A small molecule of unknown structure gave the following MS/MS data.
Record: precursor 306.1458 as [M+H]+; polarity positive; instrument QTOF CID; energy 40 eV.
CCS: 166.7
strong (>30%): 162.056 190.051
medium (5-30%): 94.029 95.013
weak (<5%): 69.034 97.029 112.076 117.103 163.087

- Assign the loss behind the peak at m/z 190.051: C5H12N2O
- Anyone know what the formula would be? C15H19N3O4
- Annotated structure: CCN(CC(=O)NC)C(=O)Cc1nc(-c2ccco2)oc1C
- Name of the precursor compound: 2-{N-ethyl-2-[2-(furan-2-yl)-5-methyl-1,3-oxazol-4-yl]acetamido}-N-methylacetamide
